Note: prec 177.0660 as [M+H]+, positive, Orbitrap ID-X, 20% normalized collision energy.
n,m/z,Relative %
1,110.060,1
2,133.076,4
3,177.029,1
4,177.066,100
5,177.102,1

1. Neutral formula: C9H8N2O2
2. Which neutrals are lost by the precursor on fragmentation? CO2 (carbon dioxide) to 133.076
3. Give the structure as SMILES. Cc1ccc2ncc(C(=O)O)n2c1
